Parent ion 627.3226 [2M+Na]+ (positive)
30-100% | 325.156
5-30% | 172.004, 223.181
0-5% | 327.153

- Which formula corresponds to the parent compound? C14H26N2O3S
- How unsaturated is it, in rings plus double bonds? 3
- Which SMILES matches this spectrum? CS(=O)(=O)CCNC(=O)N1CCC2(CCCCC2)CC1
- Instrument: Bruker timsTOF Pro 2
- Which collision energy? 60 eV
- Collision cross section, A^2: 248.3
